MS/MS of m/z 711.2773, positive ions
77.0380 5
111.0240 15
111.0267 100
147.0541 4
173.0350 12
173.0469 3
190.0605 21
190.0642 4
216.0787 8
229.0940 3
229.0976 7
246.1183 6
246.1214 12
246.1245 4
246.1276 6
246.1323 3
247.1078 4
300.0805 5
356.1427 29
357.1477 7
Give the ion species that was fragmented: [2M+H]+. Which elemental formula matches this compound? C19H21N3O2S. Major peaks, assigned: 356.1427 C19H22N3O2S+; 173.0350 C9H5N2O2+; 111.0267 C6H7S+. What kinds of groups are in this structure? amide; benzene ring; thiophene. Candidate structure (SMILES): c12ccccc1c(C(=O)NC(C)c1cccs1)nn(CC(C)C)c2=O. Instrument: Bruker timsTOF Pro 2. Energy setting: 60 eV.
